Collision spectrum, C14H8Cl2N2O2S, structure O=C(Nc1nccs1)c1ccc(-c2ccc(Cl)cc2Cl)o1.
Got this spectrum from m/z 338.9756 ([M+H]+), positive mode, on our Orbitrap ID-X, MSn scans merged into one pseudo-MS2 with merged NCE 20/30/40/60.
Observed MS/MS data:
182.9763 100 C9H5Cl2+
238.9662 72 C11H5Cl2O2+
338.9759 39 C14H9Cl2N2O2S+
113.0386 28
148.0074 20 C9H5Cl+
320.9653 6 C14H7Cl2N2OS+
126.9960 6 C4H3N2OS+
